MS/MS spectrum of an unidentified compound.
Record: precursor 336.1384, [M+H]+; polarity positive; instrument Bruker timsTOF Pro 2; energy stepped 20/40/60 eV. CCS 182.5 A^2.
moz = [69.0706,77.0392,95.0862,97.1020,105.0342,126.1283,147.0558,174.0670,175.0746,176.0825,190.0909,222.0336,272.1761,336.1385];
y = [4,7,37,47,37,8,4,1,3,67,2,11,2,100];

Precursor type [M+H]+; M(neutral) = 336.1384 - 1.0073 = 335.1311 Da.
formula_candidates=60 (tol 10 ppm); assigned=C16H21N3O3S; error=+2.3 ppm; rdbe=8
Fragments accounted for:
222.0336 C9H8N3O2S+, loss of C7H14O
176.0825 C9H10N3O+, loss of C7H12O2S
147.0558 C8H7N2O+, loss of C8H15NO2S
97.1020 C7H13+, loss of C9H9N3O3S
95.0862 C7H11+, loss of C9H11N3O3S
77.0392 C6H5+, loss of C10H17N3O3S; phenyl
69.0706 C5H9+, loss of C11H13N3O3S
Fragment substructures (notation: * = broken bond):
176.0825 *NCc1noc(-c2ccccc2)n1
147.0558 *c1noc(-c2ccccc2)n1
97.1020 *CC1CCCCC1
95.0862 *CC1CCCCC1
Pretty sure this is 1-cyclohexyl-N-[(5-phenyl-1,2,4-oxadiazol-3-yl)methyl]methanesulfonamide, C16H21N3O3S, SMILES O=S(=O)(CC1CCCCC1)NCc1noc(-c2ccccc2)n1.
